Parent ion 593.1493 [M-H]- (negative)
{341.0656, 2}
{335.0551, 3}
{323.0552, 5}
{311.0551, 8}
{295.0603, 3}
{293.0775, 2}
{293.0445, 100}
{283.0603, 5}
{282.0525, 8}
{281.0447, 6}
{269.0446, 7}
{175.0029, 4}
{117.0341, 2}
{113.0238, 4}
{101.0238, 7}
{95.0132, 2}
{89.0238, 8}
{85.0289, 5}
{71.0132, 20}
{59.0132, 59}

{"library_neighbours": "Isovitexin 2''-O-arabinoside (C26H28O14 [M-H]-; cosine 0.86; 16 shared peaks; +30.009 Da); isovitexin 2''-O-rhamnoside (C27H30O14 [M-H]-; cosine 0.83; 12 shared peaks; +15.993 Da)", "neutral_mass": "594.1585", "formula": "C27H30O15", "fragments": "293.0445 C17H9O5-; 71.0132 C3H3O2-; 59.0132 C2H3O2-", "np_class": "Shikimates and Phenylpropanoids > Flavonoids > Flavones", "smiles": "C1(O)C(OC2C(c3c(O)cc4oc(-c5ccc(O)cc5)cc(=O)c4c3O)OC(CO)C(O)C2O)OC(CO)C(O)C1O", "name": "Meloside A", "instrument": "Orbitrap ID-X", "collision_energy": "60% (normalized)"}
